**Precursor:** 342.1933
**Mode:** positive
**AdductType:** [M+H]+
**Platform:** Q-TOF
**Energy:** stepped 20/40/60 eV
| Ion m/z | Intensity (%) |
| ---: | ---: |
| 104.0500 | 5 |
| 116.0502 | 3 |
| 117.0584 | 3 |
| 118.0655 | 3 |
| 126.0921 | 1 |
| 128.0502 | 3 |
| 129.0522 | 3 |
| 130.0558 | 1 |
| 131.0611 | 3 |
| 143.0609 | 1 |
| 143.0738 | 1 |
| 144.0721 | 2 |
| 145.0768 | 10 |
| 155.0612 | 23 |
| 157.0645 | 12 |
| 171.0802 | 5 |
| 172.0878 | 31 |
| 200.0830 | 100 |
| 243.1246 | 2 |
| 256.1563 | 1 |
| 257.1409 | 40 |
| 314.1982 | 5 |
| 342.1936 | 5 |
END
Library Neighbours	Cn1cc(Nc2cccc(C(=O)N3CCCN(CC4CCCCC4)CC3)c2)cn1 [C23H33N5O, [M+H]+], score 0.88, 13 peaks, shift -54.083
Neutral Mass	341.1852
Formula	C18H23N5O2
Precursor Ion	C18H24N5O2+
Fragments	257.1409 C14H17N4O+; 200.0830 C11H10N3O+; 172.0878 C10H10N3+; 171.0802 C12H11O+; 157.0645 C11H9O+; 155.0612 C10H7N2+; 145.0768 C9H9N2+; 104.0500 C7H6N+
Smiles	CN1CCN(C(=O)c2cccc(Nc3cnn(C)c3)c2)C(C)(C)C1=O
Name	1,3,3-trimethyl-4-{3-[(1-methyl-1H-pyrazol-4-yl)amino]benzoyl}piperazin-2-one
